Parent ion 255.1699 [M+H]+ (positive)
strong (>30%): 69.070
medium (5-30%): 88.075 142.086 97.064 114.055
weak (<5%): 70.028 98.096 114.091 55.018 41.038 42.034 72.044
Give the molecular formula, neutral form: C13H22N2O3
Suggested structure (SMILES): O=C(NCCC(=O)N1CCOCC1)C1CCCC1
Instrument: Orbitrap ID-X
Energy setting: NCE 60
